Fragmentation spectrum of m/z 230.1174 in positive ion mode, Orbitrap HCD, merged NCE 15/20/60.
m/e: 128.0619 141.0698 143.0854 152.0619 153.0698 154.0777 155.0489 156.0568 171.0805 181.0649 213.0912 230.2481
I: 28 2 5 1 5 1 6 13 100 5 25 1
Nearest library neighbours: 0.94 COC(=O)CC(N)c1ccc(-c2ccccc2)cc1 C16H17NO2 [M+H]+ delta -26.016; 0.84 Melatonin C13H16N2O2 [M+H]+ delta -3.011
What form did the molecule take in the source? [M+H]+
Possible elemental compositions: C14H15NO2 (-0.7 ppm), C5H17FN5O2P (-1.2 ppm), C7H15N7S (-3.7 ppm), C9H18F3NS (-4.7 ppm); 6 CHNOPSFCl formulas within 5 ppm
What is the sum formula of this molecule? C14H15NO2
Rings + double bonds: 8
Predicted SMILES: c1ccc2cccc(C(N)CC(=O)OC)c2c1
Putative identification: Methyl (3R)-3-amino-3-(naphthalen-1-yl)propanoate
